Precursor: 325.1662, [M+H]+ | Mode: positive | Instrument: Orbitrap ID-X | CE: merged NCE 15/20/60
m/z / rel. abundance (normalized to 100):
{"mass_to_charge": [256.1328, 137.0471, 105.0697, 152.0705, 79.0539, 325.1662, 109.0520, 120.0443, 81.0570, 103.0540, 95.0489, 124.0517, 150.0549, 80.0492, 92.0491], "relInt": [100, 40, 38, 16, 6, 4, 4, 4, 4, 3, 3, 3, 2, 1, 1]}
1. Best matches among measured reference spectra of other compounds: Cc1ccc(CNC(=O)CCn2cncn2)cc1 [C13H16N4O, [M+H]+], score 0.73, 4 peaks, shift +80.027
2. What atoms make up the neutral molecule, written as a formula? C18H20N4O2
3. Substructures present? methoxy, benzene ring
4. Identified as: N-[3-methoxy-4-(2-phenylethoxy)benzyl]-4H-1,2,4-triazol-4-amine
5. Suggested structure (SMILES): COc1cc(CNn2cnnc2)ccc1OCCc1ccccc1
